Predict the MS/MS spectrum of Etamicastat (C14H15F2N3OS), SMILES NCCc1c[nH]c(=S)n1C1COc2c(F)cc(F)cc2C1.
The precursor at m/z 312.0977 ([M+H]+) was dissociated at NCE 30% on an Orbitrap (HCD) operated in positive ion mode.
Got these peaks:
ProductMz, Relative, Ion
115.0323, 384, C4H7N2S+
127.0323, 122, C5H7N2S+
141.0509, 108, C8H7F2+
144.0589, 180, C5H10N3S+
169.0460, 263, C9H7F2O+
283.0718, 1000, C13H13F2N2OS+
312.0986, 50, C14H16F2N3OS+
